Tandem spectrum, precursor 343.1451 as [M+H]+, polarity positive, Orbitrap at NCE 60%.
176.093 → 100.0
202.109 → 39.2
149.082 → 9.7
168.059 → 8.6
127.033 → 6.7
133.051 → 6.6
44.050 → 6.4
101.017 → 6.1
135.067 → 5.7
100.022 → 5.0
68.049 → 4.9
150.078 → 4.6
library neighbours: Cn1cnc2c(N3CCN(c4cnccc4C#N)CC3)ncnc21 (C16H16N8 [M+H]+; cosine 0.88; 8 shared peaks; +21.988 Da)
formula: C15H18N8S
precursor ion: C15H19N8S+
fragments: 202.109 C10H12N5+; 176.093 C8H10N5+; 168.059 C7H10N3S+; 135.067 C6H7N4+; 133.051 C6H5N4+; 127.033 C5H7N2S+; 68.049 C4H6N+; 44.050 C2H6N+
groups: piperazine; imidazole; pyrimidine
name: 6-[4-(3-cyclopropyl-1,2,4-thiadiazol-5-yl)piperazin-1-yl]-9-methyl-9H-purine
smiles: Cn1cnc2c(N3CCN(c4nc(C5CC5)ns4)CC3)ncnc21
